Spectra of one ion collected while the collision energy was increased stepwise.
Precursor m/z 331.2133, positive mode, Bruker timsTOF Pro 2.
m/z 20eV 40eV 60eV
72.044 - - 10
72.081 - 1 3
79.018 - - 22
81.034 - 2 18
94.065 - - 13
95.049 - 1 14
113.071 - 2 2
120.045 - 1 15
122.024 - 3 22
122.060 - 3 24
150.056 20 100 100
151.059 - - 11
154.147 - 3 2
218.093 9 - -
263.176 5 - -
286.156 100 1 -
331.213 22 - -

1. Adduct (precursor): [M+H]+
2. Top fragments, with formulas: 286.156 C16H20N3O2+, 122.060 C7H8NO+, 95.049 C6H7O+, 94.065 C6H8N+, 81.034 C5H5O+, 79.018 C5H3O+
3. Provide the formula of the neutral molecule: C18H26N4O2
4. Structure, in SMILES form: CN(C)CCN(C(=O)c1ccc(Cn2cccn2)o1)C1CCCC1
5. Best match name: N-cyclopentyl-N-[2-(dimethylamino)ethyl]-5-[(1H-pyrazol-1-yl)methyl]furan-2-carboxamide
